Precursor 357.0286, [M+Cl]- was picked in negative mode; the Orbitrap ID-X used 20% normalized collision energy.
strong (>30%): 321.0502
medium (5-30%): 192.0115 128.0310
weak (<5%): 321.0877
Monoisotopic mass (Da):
322.0588
Precursor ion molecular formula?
C15H12ClF2N2O2S-
Q: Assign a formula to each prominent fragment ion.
321.0502 C15H11F2N2O2S-
m/z 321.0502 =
C15H11F2N2O2S-
Losses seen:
ClH (hydrogen chloride) to 321.0502
Neutral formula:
C15H12F2N2O2S
How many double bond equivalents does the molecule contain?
10
Annotated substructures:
aniline nitrogen, benzene ring, aryl fluoride
Elucidated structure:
Fc1cc(F)cc(NC(=S)NCc2ccc3c(c2)OCO3)c1
Assigned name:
N-(1,3-benzodioxol-5-ylmethyl)-N'-(3,5-difluorophenyl)thiourea
